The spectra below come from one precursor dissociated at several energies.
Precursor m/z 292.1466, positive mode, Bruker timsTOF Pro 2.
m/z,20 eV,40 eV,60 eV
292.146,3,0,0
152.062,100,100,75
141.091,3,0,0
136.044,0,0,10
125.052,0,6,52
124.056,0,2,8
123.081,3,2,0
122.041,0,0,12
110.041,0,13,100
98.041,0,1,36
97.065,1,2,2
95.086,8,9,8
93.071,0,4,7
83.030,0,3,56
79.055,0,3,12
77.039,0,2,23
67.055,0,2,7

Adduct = [M+H]+
Fragments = 152.062 C7H7FN3+, 136.044 C7H5FN2+
Formula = C15H18FN3O2
Smiles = O=C(CCC1CCOCC1)Nc1n[nH]c2cc(F)ccc12
